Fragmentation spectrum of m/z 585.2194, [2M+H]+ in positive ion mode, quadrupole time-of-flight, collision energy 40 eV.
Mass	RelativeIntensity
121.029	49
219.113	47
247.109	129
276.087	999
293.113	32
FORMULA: C14H16N2O5
GROUPS: carboxylic acid; amide; benzene ring; pyrrolidine
SMILES: NC(=O)c1ccc(OCC(=O)N2CCCC2C(=O)O)cc1
